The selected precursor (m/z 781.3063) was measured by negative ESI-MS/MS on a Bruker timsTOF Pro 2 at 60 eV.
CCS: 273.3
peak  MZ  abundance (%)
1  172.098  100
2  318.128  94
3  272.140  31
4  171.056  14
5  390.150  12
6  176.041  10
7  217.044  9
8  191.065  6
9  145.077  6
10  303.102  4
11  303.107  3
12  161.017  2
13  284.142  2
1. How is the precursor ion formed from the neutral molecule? [2M-H]-
2. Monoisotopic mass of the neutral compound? 391.1566
3. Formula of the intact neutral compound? C19H25N3O4S
4. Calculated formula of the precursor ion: C38H49N6O8S2-
5. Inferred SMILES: CSCc1nc2ccccc2n1CC(=O)N(CCC(=O)O)C1CCOCC1
